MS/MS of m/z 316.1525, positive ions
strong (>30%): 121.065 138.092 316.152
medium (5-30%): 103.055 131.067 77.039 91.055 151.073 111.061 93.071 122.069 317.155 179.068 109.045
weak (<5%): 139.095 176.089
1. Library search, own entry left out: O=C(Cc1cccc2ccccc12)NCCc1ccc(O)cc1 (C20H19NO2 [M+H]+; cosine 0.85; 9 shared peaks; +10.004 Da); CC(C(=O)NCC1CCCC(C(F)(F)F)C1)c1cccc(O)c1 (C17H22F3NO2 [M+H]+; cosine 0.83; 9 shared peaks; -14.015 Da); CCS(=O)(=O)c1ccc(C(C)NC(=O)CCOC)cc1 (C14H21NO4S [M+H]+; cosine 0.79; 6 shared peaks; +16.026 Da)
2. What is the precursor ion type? [M+H]+
3. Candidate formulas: C8H23Cl2N9 (-0.4 ppm), C16H20F3NO2 (+1.9 ppm), C8H19F2N7O4 (-4.6 ppm), C11H21ClF3N5 (+4.7 ppm), C8H22ClN7O4 (+9.7 ppm); 38 CHNOPSFCl formulas within 10 ppm
4. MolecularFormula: C16H20F3NO2
5. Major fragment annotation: 179.068 C8H10F3O+; 151.073 C7H10F3+; 138.092 C8H12NO+; 131.067 C7H9F2+; 121.065 C8H9O+; 111.061 C7H8F+; 109.045 C7H6F+; 103.055 C8H7+
6. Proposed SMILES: O=C(NCCc1ccc(O)cc1)C1CCCCC1C(F)(F)F
7. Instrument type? Bruker timsTOF Pro 2
8. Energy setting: 20/40/60 eV combined
9. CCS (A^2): 165.6
